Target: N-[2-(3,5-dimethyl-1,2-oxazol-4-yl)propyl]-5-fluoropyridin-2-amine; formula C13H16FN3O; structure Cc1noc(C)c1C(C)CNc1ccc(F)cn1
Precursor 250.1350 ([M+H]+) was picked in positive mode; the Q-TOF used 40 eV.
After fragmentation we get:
Strong at m/z 96.081, 81.058, 80.050.
Medium at m/z 95.073, 94.066, 125.052, 79.055, 138.092, 77.039, 96.025, 113.051, 68.050, 177.083, 153.083, 110.060, 112.043.
Weak at m/z 97.066, 137.052, 98.041, 67.056.
Collision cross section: 152.2
